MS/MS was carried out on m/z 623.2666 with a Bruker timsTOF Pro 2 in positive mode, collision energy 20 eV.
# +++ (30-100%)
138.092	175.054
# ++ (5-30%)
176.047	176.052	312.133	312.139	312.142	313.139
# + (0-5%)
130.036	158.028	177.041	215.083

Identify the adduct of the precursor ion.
[2M+H]+
Which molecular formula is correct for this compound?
C14H21N3O3S
What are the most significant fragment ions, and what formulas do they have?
215.083 C9H15N2O2S+; 158.028 C6H8NO2S+; 138.092 C8H12NO+
Connectivity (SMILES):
CC(=O)N1CSCC1C(=O)NC(C)(C)c1c(C)noc1C
